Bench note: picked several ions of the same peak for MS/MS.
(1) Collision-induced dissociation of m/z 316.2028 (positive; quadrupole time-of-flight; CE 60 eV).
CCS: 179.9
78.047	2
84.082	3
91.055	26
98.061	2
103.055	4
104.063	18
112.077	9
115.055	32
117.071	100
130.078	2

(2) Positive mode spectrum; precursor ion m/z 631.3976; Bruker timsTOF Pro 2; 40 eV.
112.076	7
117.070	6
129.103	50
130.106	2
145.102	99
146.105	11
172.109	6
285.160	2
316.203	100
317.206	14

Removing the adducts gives 315.1955 from 316.2028 as [M+H]+; 315.1952 from 631.3976 as [2M+H]+.
formula	C18H25N3O2
fragments	from the [2M+H]+ precursor, 316.203 C18H26N3O2+; 145.102 C11H13+; 129.103 C6H13N2O+; 117.070 C9H9+; 112.076 C6H10NO+
smiles	CN1CC(NC(=O)NCc2ccc(C3CCC3)cc2)CCC1=O
